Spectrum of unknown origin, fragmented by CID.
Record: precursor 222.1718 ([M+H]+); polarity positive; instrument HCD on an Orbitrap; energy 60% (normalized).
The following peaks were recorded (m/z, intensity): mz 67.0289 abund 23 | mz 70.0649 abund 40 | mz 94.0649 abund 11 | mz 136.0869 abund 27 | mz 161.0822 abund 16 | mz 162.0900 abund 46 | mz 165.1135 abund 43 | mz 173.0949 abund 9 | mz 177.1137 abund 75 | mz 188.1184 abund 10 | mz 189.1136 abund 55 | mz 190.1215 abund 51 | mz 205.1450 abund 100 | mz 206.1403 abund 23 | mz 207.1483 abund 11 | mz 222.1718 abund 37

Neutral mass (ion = [M+H]+): 222.1718 - 1.0073 = 221.1645 Da.
Formula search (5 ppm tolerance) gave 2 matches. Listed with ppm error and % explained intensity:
C11H19N5 +2.2 ppm, 83%
C8H20FN5O -3.0 ppm, 9%
Of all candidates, C11H19N5 explains the product ions best (+2.2 ppm, RDBE 5).
Peak-by-peak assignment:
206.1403 C10H16N5+, loss of CH4
205.1450 C11H17N4+, loss of ammonia (H3N)
190.1215 C10H14N4+, loss of CH6N
189.1136 C10H13N4+, loss of CH7N
177.1137 C9H13N4+, loss of C2H7N
165.1135 C8H13N4+, loss of C3H7N
162.0900 C8H10N4+, loss of C3H10N
136.0869 C7H10N3+, loss of C4H10N2
70.0649 C4H8N+, loss of C7H12N4; pyrrolinium (proline/pyrrolidine immonium)
Substructures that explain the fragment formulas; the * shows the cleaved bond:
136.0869 *c1cc(C(C)C)nc(N)n1
So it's CC(C)c1cc(N2CCC(N)C2)nc(N)n1, which fits C11H19N5.
Any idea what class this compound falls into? Organic nitrogen compounds > Organonitrogen compounds > Amines
